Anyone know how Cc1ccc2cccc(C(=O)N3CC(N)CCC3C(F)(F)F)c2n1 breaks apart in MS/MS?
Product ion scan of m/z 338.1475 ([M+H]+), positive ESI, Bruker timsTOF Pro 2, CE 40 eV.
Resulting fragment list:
(115.0546, 7);(142.0657, 20);(170.0607, 100)
Ion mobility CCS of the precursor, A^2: 172.9
